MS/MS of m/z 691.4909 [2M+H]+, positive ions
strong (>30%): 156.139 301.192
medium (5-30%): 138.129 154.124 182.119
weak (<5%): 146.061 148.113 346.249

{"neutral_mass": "345.2416", "formula": "C20H31N3O2", "precursor_ion": "C40H63N6O4+", "name": "N-({4-[(dimethylamino)methyl]phenyl}methyl)-4-(oxolan-2-yl)piperidine-1-carboxamide", "smiles": "CN(C)Cc1ccc(CNC(=O)N2CCC(C3CCCO3)CC2)cc1", "instrument": "Bruker timsTOF Pro 2", "collision_energy": "60 eV", "ccs": "262.3"}
